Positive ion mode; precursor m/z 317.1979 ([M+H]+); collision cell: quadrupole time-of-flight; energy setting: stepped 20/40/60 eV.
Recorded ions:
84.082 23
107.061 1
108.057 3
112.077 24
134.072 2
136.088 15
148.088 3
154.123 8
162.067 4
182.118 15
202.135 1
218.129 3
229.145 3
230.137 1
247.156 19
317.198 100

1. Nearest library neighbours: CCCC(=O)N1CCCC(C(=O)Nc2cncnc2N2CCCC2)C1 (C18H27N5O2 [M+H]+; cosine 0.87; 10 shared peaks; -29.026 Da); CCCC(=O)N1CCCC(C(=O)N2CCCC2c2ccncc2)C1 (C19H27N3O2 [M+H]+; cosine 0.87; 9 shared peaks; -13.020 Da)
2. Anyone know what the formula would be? C17H24N4O2
3. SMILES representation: N1(C(=O)CCC)CCCC(C(=O)Nc2cnc(C3CC3)nc2)C1
